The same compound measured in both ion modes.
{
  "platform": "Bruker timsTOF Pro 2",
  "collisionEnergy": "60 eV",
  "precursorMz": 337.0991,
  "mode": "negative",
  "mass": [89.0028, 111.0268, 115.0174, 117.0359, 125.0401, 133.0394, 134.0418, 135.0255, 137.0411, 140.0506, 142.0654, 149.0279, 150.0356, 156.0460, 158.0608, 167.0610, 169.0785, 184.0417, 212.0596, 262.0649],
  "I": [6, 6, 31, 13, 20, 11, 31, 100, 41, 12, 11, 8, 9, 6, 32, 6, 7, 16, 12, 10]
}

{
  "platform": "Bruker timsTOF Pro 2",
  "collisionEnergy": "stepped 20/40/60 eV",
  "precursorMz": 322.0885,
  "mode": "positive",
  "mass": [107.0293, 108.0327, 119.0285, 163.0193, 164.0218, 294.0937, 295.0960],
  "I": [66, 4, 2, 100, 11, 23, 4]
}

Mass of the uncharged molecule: 338.1064 from 337.0991 as [M-H]-, 338.1078 from 322.0885 as [M+H-NH3]+.
Which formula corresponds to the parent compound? C19H15FN2O3
Fragment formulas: from the [M+H-NH3]+ precursor, 294.0937 C18H13FNO2+, 163.0193 C9H4FO2+, 107.0293 C7H4F+
In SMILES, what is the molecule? NC(=O)C1Cc2ccccc2CN1C(=O)c1cc2cc(F)ccc2o1
